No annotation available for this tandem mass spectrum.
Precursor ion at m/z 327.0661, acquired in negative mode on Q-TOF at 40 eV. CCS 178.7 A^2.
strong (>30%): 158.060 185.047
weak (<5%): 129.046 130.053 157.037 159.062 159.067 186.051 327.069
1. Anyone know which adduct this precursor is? [M-H]-
2. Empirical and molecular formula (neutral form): C16H13ClN4O2
3. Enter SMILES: COc1cc(Cl)ccc1C(=O)Nc1ccc(-c2nnc[nH]2)cc1
